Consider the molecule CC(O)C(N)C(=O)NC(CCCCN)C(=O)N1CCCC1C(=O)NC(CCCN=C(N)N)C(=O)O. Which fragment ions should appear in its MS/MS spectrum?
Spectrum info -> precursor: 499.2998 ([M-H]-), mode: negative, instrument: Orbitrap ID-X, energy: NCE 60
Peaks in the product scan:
<MZ>73.0401 131.0818 144.1134 181.1337 184.1083 184.1445 228.1342 270.1559</MZ>
<int>14.7 26.6 12.9 15.6 17.8 100.0 69.5 17.7</int>
<label>"C2H5N2O-" "" "" "" "C8H14N3O2-" "" "" "C11H20N5O3-"</label>
